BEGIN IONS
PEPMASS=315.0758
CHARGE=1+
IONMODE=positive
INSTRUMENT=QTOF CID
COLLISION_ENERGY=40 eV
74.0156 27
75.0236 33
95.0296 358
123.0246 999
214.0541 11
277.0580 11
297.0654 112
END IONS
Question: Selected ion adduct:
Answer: [M+H]+
Question: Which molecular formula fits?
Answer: C14H10F4N2O2
Question: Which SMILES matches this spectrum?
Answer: FC(F)(F)Cn1cccc(NC(=O)c2ccc(F)cc2)c1=O
